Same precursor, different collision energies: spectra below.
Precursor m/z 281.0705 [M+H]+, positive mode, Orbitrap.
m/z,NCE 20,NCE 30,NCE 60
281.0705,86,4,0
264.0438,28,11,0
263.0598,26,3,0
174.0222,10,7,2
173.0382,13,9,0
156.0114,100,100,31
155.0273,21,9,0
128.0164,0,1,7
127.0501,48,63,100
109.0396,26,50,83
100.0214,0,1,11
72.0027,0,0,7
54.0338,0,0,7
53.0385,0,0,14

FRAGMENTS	264.0438 C11H10N3O3S+; 263.0598 C11H11N4O2S+; 173.0382 C6H9N2O2S+; 156.0114 C6H6NO2S+; 155.0273 C6H7N2OS+; 109.0396 C5H5N2O+; 100.0214 C4H6NS+
FORMULA	C11H12N4O3S
SMILES	Cc1cc(C(=O)NCc2nc(C)c(C(=O)O)s2)n[nH]1
